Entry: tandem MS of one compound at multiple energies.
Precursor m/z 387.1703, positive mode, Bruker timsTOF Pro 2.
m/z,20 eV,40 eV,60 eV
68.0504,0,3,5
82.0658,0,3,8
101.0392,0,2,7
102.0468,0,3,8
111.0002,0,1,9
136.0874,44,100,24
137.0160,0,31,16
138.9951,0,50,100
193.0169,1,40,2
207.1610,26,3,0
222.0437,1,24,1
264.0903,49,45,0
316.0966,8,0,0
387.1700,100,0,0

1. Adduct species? [M+H]+
2. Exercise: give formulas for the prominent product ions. 264.0903 C13H15ClN3O+; 222.0437 C10H9ClN3O+; 207.1610 C11H19N4+; 193.0169 C9H6ClN2O+; 136.0874 C7H10N3+
3. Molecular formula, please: C19H23ClN6O
4. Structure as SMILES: CCCN(Cc1nnc(-c2ccccc2Cl)o1)Cc1nnc(C2CC2)n1C
